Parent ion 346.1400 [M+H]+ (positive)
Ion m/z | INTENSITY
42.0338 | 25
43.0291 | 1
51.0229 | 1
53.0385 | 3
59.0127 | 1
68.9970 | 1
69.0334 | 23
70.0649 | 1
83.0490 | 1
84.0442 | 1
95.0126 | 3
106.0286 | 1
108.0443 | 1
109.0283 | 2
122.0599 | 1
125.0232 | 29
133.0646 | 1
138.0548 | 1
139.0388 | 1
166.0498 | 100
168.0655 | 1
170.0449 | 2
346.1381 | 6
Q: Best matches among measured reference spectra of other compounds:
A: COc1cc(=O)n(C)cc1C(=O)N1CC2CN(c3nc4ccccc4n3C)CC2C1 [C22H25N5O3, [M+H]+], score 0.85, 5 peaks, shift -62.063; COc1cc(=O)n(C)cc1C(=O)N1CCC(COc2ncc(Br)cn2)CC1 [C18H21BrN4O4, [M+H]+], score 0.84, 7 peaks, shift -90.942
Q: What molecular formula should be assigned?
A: C17H19N3O5
Q: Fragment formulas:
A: 166.0498 C8H8NO3+; 69.0334 C4H5O+; 53.0385 C4H5+; 42.0338 C2H4N+
Q: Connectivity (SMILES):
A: COc1cc(=O)n(C)cc1C(=O)N1CCN(C(=O)c2ccco2)CC1
Q: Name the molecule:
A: 5-(4-(furan-2-carbonyl)piperazine-1-carbonyl)-4-methoxy-1-methylpyridin-2(1H)-one
Q: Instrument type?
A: Orbitrap ID-X, MSn scans merged into one pseudo-MS2
Q: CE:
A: merged NCE 20/30/40/60
